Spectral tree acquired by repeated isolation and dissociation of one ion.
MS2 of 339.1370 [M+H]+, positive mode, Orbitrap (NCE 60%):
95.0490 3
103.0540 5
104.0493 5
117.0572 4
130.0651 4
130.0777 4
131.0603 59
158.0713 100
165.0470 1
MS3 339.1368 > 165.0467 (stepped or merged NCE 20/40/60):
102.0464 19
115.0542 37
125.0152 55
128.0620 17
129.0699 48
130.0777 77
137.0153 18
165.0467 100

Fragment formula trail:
C19H20ClN4+ -(C9H10N4)-> C10H10Cl+
- Formula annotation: C19H19ClN4
- Canonical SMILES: Clc1cccc(C2(CNC(c3ccccc3)c3ncn[nH]3)CC2)c1
- Which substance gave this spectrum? {[1-(3-chlorophenyl)cyclopropyl]methyl}[phenyl(4H-1,2,4-triazol-3-yl)methyl]amine
